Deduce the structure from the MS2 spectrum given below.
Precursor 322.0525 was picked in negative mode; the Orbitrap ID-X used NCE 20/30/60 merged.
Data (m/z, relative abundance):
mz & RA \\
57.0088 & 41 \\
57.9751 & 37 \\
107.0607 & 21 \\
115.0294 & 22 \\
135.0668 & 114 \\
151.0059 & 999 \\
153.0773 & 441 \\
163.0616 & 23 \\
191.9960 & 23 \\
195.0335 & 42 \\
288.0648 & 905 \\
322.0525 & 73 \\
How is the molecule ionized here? [M-H]-
Ion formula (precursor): C13H13ClN5OS-
Identify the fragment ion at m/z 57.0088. CHN2O-
The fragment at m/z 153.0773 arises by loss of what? C7H4ClNS
From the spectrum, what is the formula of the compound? C13H14ClN5OS
Ring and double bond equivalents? 9
Putative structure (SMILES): Cc1nn(C)cc1C(=O)NNC(=S)Nc1ccc(Cl)cc1
